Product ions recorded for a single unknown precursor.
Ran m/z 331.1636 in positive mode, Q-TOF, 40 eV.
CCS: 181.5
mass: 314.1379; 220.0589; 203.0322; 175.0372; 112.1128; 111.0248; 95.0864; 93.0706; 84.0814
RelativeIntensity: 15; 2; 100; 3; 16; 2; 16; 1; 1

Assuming [M+H]+, subtracting the adduct gives 331.1636 - 1.0073 = 330.1563 Da for the neutral.
Tolerance 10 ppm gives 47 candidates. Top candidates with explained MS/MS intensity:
C11H19FN8O3 -0.3 ppm, 100%
C16H21F3N2O2 +2.5 ppm, 100%
C14H18N8O2 +3.2 ppm, 100%
C18H22N2O4 -4.9 ppm, 100%
Both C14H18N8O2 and C16H21F3N2O2 rationalize the MS/MS pattern to the same extent, and the correct formula is C16H21F3N2O2 (+2.5 ppm, RDBE 6).
Breaking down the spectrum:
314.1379 C16H19F3NO2+, loss of ammonia (H3N)
203.0322 C9H6F3O2+, loss of C7H16N2
112.1128 C7H14N+, loss of C9H8F3NO2
95.0864 C7H11+, loss of C9H11F3N2O2
Substructure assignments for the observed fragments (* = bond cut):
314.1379 *C(C)C1CCCCN1C(=O)c1ccc(OCC(F)(F)F)cc1
203.0322 *C(=O)c1ccc(OCC(F)(F)F)cc1
These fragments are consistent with 1-{1-[4-(2,2,2-trifluoroethoxy)benzoyl]piperidin-2-yl}ethan-1-amine, C16H21F3N2O2 (CC(N)C1CCCCN1C(=O)c1ccc(OCC(F)(F)F)cc1).
